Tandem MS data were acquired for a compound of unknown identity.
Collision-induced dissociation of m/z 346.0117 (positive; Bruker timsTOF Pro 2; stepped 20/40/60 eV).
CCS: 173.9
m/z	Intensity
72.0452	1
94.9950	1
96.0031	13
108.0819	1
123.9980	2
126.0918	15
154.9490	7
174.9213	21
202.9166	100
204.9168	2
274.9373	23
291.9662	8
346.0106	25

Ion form [M+H]+; neutral M computed as 346.0117 - 1.0073 = 345.0044.
Allowing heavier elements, C13H16BrNO3S fits at +2.9 ppm (RDBE 6).
Proposed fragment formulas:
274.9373 C9H8BrO3S+, loss of C4H9N
202.9166 C6H4BrOS+, loss of C7H13NO2
174.9213 C5H4BrS+, loss of C8H13NO3
126.0918 C7H12NO+, loss of C6H5BrO2S
96.0031 C5H4S+, loss of C8H13BrNO3
Result: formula C13H16BrNO3S, SMILES O=C(CCS(=O)(=O)c1cccc(Br)c1)NC1CCC1
